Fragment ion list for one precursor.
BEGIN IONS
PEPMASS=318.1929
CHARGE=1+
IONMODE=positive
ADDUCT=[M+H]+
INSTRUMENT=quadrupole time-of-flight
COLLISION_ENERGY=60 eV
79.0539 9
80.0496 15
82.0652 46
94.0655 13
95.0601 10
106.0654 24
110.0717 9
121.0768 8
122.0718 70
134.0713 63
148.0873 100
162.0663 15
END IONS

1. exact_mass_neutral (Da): 317.1852
2. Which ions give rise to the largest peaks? 162.0663 C8H8N3O+; 148.0873 C8H10N3+; 134.0713 C7H8N3+; 122.0718 C6H8N3+; 106.0654 C7H8N+; 94.0655 C6H8N+; 82.0652 C5H8N+; 80.0496 C5H6N+
3. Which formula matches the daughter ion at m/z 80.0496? C5H6N+
4. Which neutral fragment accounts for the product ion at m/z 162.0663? C8H16N2O
5. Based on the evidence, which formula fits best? C16H23N5O2
6. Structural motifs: amide, tertiary amine, pyrrolidine, pyrazole
7. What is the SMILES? Cc1c(-c2cc(CN3CCCC3C(=O)N(C)C)on2)cnn1C
